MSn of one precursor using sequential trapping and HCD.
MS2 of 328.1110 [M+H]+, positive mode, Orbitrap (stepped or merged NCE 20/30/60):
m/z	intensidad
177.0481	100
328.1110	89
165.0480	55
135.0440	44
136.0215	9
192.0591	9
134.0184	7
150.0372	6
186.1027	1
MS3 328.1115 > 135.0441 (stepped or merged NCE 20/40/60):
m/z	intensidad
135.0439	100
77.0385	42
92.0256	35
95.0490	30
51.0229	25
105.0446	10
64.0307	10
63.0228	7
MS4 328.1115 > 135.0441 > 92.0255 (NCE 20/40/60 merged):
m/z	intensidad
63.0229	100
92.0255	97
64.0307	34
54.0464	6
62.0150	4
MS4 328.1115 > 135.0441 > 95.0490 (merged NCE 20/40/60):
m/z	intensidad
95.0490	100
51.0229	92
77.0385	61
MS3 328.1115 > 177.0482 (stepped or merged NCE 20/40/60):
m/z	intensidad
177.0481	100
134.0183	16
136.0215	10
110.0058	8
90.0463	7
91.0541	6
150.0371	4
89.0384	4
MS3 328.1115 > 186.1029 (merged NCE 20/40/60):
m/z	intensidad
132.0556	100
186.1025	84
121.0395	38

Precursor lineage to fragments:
C17H18N3O2S+ -(C9H11N3S)-> C8H7O2+ -(C2H3O)-> C6H4O+
C17H18N3O2S+ -(C9H11N3S)-> C8H7O2+ -(C2O)-> C6H7O+
C17H18N3O2S+ -(C8H9NO2)-> C9H9N2S+
C17H18N3O2S+ -(C6H6O2S)-> C11H12N3+
formula: C17H17N3O2S
smiles: COc1ccccc1C(=O)NCc1cc(-c2cccs2)nn1C
